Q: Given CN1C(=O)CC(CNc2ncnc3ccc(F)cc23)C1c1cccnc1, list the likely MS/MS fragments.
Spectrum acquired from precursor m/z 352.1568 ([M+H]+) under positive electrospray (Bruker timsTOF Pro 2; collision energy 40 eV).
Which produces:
+++ [above 30% of base peak]:
176.062 [C9H7FN3+] 177.103 [C10H13N2O+]
++ [5-30%]:
92.050 118.066 [C8H8N+] 121.077 130.066 132.081 [C9H10N+] 146.061 [C9H8NO+] 147.036 [C8H4FN2+] 149.052 [C8H6FN2+] 164.063 [C8H7FN3+] 186.060 [C11H7FN2+] 189.103 [C11H13N2O+] 325.147 [C18H18FN4O+] 335.131 [C19H16FN4O+] 352.157 [C19H19FN5O+]
+ [below 5%]:
117.058 119.073 175.087 [C10H11N2O+] 278.109 [C17H13FN3+]
CCS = 182.0
